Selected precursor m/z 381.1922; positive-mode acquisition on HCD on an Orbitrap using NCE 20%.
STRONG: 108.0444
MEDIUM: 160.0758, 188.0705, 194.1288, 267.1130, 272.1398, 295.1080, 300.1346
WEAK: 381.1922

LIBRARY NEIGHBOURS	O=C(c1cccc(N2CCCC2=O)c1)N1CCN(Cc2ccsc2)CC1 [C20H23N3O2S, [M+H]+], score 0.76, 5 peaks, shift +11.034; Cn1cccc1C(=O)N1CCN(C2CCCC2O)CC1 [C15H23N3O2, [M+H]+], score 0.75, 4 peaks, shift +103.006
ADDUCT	[M+H]+
CANDIDATE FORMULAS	C21H24N4O3 (+0.2 ppm), C19H26F2N4S (+0.8 ppm), C18H28ClF3N2O (+1.8 ppm), C14H30ClN6O2P (-1.9 ppm), C10H27ClF2N8O3 (-3.5 ppm); 35 CHNOPSFCl formulas within 5 ppm
FORMULA	C21H24N4O3
FRAGMENTS	300.1346 C16H18N3O3+, 272.1398 C15H18N3O2+, 194.1288 C10H16N3O+, 188.0705 C11H10NO2+, 160.0758 C10H10NO+, 108.0444 C6H6NO+
SMILES	COc1ccc2[nH]cc(CC(=O)N3CCN(C(=O)c4cccn4C)CC3)c2c1
